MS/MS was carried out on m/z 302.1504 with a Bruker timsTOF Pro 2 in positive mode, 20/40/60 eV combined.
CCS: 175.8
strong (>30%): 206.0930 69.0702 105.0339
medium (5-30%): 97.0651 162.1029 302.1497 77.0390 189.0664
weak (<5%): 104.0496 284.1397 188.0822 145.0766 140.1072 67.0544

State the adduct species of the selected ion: [M+H]+. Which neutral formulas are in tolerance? C16H19N3O3 (+1.6 ppm), C16H22ClF2N (+7.4 ppm), C11H25FNO5P (-7.7 ppm); 31 CHNOPSFCl formulas within 10 ppm. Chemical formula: C16H19N3O3. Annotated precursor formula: C16H20N3O3+. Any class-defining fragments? 77.0390 = phenyl. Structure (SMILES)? O=C(NCCOc1nnc(-c2ccccc2)o1)C1CCCC1.
